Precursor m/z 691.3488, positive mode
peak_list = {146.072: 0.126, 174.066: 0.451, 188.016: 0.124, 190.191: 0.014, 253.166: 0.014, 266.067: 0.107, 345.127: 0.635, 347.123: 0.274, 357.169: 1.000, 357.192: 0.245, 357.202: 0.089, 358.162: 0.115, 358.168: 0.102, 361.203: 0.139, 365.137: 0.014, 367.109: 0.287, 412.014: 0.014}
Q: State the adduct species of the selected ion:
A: [2M+Na]+
Q: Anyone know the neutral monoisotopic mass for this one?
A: 334.1794
Q: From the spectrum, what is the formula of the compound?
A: C20H22N4O
Q: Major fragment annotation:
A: 357.169 C20H22N4NaO+; 174.066 C9H8N3O+; 146.072 C8H8N3+
Q: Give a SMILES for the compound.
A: Cc1ccccc1C1(CNC(=O)CN(C)c2ccc(C#N)cn2)CC1
Q: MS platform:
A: Bruker timsTOF Pro 2
Q: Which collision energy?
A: 60 eV
Q: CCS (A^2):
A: 254.1
